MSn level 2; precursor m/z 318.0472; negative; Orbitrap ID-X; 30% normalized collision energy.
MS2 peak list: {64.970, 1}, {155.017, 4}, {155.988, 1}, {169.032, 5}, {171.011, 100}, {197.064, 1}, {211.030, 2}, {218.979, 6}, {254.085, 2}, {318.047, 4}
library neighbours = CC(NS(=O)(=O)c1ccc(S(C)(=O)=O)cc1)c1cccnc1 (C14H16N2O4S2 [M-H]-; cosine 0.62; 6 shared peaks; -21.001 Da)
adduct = [M-H]-
formula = C12H17NO5S2
fragments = 218.979 C7H7O4S2-; 155.017 C7H7O2S-
rdbe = 5
smiles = CS(=O)(=O)c1ccc(S(=O)(=O)NC2(CO)CCC2)cc1
